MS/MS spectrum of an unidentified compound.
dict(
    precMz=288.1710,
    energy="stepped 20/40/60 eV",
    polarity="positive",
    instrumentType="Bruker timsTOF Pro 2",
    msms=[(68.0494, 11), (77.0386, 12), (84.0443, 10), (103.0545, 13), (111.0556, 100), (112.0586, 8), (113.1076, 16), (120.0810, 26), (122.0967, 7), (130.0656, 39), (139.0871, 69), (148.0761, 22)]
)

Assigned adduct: [M+H]+. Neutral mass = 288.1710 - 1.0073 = 287.1637 Da.
A 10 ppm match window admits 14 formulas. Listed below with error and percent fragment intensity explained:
C7H23FN7O2P +0.8 ppm, 37%
C16H21N3O2 +1.2 ppm, 98%
C13H22FN3O3 -2.8 ppm, 75%
C11H22ClN7 +4.2 ppm, 28%
C9H18FN9O +6.6 ppm, 86%
Best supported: C16H21N3O2, mass error +1.2 ppm, RDBE 8.
Candidate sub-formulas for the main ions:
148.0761 C9H10NO+, loss of C7H12N2O
139.0871 C7H11N2O+, loss of C9H11NO
130.0656 C9H8N+, loss of C7H14N2O2
120.0810 C8H10N+, loss of C8H12N2O2
111.0556 C5H7N2O+, loss of C11H15NO
Each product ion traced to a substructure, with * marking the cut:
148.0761 *C(=O)Nc1ccccc1CC
139.0871 *C(=O)N(CC)CC(C)C#N
120.0810 *Nc1ccccc1CC
111.0556 *C(=O)N(*)CC(C)C#N
Correct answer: CCc1ccccc1NC(=O)C(=O)N(CC)CC(C)C#N with formula C16H21N3O2
